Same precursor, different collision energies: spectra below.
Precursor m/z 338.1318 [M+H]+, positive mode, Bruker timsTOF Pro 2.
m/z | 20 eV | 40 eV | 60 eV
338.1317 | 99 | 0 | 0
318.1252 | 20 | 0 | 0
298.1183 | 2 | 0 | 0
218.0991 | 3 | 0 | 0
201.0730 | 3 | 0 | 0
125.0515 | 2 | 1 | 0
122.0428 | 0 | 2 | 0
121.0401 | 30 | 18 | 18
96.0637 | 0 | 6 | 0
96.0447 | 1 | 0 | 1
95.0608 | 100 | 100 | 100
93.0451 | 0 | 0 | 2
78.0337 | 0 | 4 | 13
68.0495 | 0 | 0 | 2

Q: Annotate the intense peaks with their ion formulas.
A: 318.1252 C16H17FN3O3+, 121.0401 C6H5N2O+, 95.0608 C5H7N2+, 78.0337 C5H4N+
Q: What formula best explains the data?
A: C16H17F2N3O3
Q: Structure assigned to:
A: 3-{2-[3-(difluoromethoxy)-4-methoxyphenyl]ethyl}-1-(pyridin-4-yl)urea
Q: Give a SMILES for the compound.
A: COc1ccc(CCNC(=O)Nc2ccncc2)cc1OC(F)F
